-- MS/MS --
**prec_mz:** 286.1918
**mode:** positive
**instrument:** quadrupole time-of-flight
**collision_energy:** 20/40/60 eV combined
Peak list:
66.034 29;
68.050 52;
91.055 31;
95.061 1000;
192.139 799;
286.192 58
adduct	[M+H]+
neutral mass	285.1841
fragments	192.139 C12H18NO+, 95.061 C5H7N2+, 91.055 C7H7+, 68.050 C4H6N+
formula	C17H23N3O
rdbe	8
groups	secondary amine; benzene ring; pyrazole
name	[(3-methyl-1H-pyrazol-4-yl)methyl][(2-phenyloxan-3-yl)methyl]amine
smiles	Cc1n[nH]cc1CNCC1CCCOC1c1ccccc1
